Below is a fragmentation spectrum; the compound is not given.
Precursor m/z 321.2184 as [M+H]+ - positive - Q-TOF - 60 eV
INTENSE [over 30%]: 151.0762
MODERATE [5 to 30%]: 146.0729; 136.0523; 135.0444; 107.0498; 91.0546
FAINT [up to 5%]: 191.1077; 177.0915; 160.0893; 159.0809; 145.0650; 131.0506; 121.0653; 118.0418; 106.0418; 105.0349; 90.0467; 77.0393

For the [M+H]+ case the neutral comes to 321.2184 - 1.0073 = 320.2111 Da.
Formula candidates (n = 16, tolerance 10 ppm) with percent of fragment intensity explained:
C18H28N2O3 +3.5 ppm, 99%
C13H29ClN6O +6.2 ppm, 74%
C15H30ClFN4 -9.9 ppm, 96%
best_formula=C18H28N2O3 ppm_error=+3.5 rdbe=6
Fragment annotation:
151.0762 C9H11O2+, loss of C9H18N2O
146.0729 C10H10O+, loss of C8H19N2O2
136.0523 C8H8O2+, loss of C10H21N2O
135.0444 C8H7O2+, loss of C10H22N2O
107.0498 C7H7O+, loss of C11H22N2O2; hydroxybenzyl
Substructure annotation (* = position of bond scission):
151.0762 *Cc1ccc(OC)c(OC)c1
136.0523 *c1ccc(OC)c(OC)c1
135.0444 *c1ccc(OC)c(OC)c1
Our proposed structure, COc1ccc(CCC2CCCCN2C(=O)C(C)N)cc1OC, matches the formula C18H28N2O3.
